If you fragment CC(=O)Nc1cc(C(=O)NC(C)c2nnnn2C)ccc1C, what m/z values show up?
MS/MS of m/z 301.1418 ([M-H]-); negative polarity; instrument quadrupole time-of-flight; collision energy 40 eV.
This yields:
large (> 30 %): 175.088
medium (5–30 %): 106.065, 148.076, 216.115, 217.096
small (≤ 5 %): 159.093, 201.066, 201.093
